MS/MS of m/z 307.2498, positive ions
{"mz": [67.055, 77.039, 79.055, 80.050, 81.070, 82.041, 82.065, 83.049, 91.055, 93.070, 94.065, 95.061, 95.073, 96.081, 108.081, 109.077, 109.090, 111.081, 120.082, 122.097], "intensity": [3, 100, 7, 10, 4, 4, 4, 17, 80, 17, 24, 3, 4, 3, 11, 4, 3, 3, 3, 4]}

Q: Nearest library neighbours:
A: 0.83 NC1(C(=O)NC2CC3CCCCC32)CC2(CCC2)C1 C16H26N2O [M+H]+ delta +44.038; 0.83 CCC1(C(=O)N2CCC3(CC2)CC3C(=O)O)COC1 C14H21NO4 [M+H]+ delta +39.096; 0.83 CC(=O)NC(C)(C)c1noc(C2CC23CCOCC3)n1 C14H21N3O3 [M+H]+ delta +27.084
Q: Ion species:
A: [M+H]+
Q: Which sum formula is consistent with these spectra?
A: C17H30N4O
Q: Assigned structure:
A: N(C)(Cc1cn(C(C)(C)C)nn1)C1CC(OCC)C12CCC2
Q: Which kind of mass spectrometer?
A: Bruker timsTOF Pro 2
Q: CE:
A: 60 eV
Q: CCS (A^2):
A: 179.8
